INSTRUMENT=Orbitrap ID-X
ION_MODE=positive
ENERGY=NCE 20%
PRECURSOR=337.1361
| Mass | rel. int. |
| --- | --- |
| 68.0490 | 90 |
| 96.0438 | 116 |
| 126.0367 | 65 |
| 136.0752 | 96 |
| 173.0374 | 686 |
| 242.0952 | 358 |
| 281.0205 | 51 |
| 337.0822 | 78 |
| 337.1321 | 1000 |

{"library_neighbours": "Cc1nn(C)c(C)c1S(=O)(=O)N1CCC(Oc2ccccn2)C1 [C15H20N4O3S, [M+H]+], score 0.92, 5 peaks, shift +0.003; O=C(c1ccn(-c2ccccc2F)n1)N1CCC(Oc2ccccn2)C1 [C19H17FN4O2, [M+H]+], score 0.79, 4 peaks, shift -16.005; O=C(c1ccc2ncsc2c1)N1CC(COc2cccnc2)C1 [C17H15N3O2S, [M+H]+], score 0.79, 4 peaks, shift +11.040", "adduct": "[M+H]+", "formula": "C20H20N2OS", "fragments": "96.0438 C5H6NO+, 68.0490 C4H6N+"}
